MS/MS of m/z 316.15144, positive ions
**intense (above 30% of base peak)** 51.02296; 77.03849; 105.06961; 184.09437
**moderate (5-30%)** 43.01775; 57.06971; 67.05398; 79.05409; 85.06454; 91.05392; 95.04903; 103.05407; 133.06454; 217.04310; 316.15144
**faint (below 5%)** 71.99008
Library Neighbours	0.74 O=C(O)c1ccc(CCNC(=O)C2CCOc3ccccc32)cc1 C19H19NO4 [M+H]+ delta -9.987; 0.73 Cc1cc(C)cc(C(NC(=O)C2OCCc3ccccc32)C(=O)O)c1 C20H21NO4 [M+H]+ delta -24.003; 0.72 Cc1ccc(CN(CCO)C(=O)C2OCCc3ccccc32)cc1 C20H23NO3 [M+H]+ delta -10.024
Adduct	[M+H]+
Formula	C16H20F3NO2
Fragments	184.09437 C7H13F3NO+; 105.06961 C8H9+; 79.05409 C6H7+; 77.03849 C6H5+; 51.02296 C4H3+
Diagnostic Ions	91.05392 = benzyl/tropylium; 77.03849 = phenyl; 57.06971 = butyl cation
Rdbe	6
Smiles	O=C(CCc1ccccc1)N(CC(F)(F)F)C1CCOCC1
Instrument	Orbitrap ID-X, MSn scans merged into one pseudo-MS2
Collision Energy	NCE 20/30/40/60 merged
